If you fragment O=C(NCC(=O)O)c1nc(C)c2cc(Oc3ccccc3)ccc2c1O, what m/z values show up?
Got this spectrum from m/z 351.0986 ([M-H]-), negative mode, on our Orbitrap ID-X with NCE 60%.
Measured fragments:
# intense (>30%)
173.0473 [C10H7NO2-]
# moderate (5-30%)
145.0526 [C9H7NO-] / 172.0396 [C10H6NO2-] / 250.0863 [C16H12NO2-]
# faint (<5%)
41.9981 [CNO-] / 93.0340 [C6H5O-] / 112.0035 / 145.0288 / 201.0423 [C11H7NO3-] / 230.0687 [C12H10N2O3-]
